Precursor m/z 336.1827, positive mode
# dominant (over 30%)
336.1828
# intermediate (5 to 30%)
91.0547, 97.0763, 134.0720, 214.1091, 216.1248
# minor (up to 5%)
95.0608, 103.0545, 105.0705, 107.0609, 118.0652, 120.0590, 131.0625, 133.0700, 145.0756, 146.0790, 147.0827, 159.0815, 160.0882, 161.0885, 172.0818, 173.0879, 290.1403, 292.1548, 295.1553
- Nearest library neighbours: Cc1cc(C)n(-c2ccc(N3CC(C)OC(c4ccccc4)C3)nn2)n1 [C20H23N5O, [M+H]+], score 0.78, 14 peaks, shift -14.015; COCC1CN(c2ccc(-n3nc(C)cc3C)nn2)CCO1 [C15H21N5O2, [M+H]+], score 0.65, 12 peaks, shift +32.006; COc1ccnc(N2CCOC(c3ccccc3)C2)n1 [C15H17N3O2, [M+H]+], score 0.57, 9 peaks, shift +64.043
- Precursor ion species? [M+H]+
- Anyone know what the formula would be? C19H21N5O
- Assign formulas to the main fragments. 216.1248 C11H14N5+; 214.1091 C11H12N5+; 134.0720 C7H8N3+; 97.0763 C5H9N2+; 91.0547 C7H7+
- Predicted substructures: benzene ring, morpholine, pyrazole
- Output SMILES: n1nc(-n2nc(C)cc2C)ccc1N1CCOC(c2ccccc2)C1
- MS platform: Bruker timsTOF Pro 2
- CE: 20/40/60 eV combined
- Collision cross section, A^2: 187.1
